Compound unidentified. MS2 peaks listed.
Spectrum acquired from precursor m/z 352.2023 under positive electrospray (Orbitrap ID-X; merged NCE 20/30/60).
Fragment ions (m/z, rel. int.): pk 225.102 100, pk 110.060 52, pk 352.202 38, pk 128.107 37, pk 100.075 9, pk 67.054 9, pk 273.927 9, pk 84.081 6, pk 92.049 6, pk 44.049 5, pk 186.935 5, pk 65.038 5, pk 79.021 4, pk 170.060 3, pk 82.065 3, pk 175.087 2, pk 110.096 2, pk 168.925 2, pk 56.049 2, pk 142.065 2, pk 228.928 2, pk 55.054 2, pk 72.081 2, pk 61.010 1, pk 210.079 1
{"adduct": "[M+H]+", "formula": "C21H25N3O2", "smiles": "Cc1ccc(Cc2ccccn2)cc1NC(=O)N1CCOC2(CCC2)C1"}
